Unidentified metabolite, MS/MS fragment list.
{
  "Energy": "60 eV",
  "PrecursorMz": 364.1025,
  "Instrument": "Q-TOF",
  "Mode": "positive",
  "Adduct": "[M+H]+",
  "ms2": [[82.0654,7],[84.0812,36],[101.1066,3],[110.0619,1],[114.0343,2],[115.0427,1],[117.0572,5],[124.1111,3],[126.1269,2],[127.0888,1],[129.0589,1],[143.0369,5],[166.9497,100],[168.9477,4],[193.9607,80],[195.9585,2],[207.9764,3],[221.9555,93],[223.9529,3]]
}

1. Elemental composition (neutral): C17H22BrN3O
2. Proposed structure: C(C)(C)N1CC(C)C(NC(=O)c2cc3ccc(Br)cc3[nH]2)C1
